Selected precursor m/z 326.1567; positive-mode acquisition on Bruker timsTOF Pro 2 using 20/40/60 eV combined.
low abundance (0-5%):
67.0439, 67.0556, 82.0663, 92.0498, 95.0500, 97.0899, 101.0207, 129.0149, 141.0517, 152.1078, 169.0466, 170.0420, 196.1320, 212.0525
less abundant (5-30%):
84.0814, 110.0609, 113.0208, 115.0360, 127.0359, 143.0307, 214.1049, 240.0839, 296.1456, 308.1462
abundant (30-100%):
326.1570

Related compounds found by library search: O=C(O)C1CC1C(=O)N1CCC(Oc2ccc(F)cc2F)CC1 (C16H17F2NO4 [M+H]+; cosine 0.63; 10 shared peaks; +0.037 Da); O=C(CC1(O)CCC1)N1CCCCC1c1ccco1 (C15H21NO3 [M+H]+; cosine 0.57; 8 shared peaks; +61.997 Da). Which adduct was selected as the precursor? [M+H]+. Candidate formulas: C17H21F2NO3 (+1.5 ppm), C11H22F2N5O2P (+4.6 ppm), C20H20FNO2 (+5.0 ppm), C11H24ClN5O4 (-6.9 ppm), C15H20F5NO (+9.0 ppm); 33 CHNOPSFCl formulas within 10 ppm. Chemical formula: C17H21F2NO3. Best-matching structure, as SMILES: O=C(CCC1CCO1)N1CCC(Oc2ccc(F)cc2F)CC1. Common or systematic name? 1-[4-(2,4-difluorophenoxy)piperidin-1-yl]-3-(oxetan-2-yl)propan-1-one.
